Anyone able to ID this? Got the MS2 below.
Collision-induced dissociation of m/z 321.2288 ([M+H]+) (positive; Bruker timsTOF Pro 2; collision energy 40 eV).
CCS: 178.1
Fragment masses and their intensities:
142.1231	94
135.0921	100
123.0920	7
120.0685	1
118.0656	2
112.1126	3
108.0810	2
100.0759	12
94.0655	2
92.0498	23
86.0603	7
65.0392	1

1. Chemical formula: C17H28N4O2
2. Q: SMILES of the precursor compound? CCCCN1CCOCC1C(=O)NCc1cccnc1N(C)C
